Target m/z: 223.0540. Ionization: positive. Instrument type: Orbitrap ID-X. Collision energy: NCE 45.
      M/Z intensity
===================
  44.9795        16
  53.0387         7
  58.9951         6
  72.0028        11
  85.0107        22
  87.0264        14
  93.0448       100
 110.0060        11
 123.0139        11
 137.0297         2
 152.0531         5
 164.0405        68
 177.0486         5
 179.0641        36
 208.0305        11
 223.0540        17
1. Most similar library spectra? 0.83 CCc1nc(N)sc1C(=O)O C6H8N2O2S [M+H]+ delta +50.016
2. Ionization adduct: [M+H]+
3. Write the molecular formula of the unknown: C10H10N2O2S
4. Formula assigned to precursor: C10H11N2O2S+
5. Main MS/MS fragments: 179.0641 C9H11N2S+; 164.0405 C8H8N2S+; 110.0060 C5H4NS+
6. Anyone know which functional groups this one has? carboxylic acid, thiazole
7. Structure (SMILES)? CCc1nc(-n2cccc2)sc1C(=O)O
